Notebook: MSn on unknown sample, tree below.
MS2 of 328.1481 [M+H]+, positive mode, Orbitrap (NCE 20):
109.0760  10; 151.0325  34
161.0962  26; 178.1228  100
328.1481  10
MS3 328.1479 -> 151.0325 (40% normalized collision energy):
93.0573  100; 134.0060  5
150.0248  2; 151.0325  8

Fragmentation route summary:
C18H22N3OS+ -(C11H15NO)-> C7H7N2S+
Formula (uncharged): C18H21N3OS
Predicted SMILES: CC(C)(C)c1ccc(C(=O)NC(=S)Nc2ccc(N)cc2)cc1
State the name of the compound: Tenovin-3
